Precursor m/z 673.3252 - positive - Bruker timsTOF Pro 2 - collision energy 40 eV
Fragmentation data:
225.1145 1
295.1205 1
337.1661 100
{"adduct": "[2M+H]+", "formula": "C19H20N4O2", "smiles": "C(C=C)OC(C)C(=O)Nc1ccc(Cc2nnc3ccccn23)cc1", "name": "2-(prop-2-en-1-yloxy)-N-[4-({[1,2,4]triazolo[4,3-a]pyridin-3-yl}methyl)phenyl]propanamide"}
